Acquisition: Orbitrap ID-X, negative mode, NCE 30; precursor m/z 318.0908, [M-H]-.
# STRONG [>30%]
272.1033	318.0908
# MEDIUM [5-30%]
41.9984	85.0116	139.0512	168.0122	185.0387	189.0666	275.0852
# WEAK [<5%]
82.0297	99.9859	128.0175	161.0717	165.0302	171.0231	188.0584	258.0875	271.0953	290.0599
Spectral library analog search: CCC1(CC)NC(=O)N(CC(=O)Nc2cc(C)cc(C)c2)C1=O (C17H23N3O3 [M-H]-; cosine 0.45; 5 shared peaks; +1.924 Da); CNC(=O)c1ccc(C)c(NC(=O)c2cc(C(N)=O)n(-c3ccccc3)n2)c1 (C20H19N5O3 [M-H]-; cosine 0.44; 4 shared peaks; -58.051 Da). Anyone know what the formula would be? C15H17N3O3S. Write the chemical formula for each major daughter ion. 275.0852 C14H15N2O2S-; 272.1033 C14H14N3O3-; 189.0666 C10H9N2O2-; 185.0387 C7H9N2O2S-; 168.0122 C7H6NO2S-; 139.0512 C6H7N2O2-; 85.0116 C4H5S-; 41.9984 CNO-. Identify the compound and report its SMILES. O=C(CN1C(=O)NC2(CCSC2)C1=O)NCc1ccccc1.
